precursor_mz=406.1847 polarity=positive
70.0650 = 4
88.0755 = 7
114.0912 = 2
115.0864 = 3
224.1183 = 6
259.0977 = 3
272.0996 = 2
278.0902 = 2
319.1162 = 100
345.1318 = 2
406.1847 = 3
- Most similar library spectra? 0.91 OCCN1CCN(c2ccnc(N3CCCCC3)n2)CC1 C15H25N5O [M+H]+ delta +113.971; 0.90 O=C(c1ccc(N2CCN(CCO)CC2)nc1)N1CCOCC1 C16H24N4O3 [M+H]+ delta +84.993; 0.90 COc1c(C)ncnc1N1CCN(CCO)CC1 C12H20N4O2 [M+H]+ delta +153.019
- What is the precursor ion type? [M+H]+
- Formulas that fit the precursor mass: C20H22F3N5O (-0.5 ppm), C22H26ClF2N3 (-2.2 ppm), C17H28F5NO2S (+3.3 ppm), C17H31N3O4S2 (+4.5 ppm); 50 CHNOPSFCl formulas within 5 ppm
- Elemental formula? C20H22F3N5O
- From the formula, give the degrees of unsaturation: 11
- Please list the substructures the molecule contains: alcohol; tertiary amine; benzene ring; piperazine; pyrazole; pyrimidine; trifluoromethyl
- Proposed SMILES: C1CN(c2cc(C)nc3c(-c4ccccc4)c(C(F)(F)F)nn23)CCN1CCO
- What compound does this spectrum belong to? 2-(4-(5-methyl-3-phenyl-2-(trifluoromethyl)pyrazolo[1,5-a]pyrimidin-7-yl)piperazin-1-yl)ethanol
- Which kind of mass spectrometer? Orbitrap ID-X
- Collision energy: 45% (normalized)
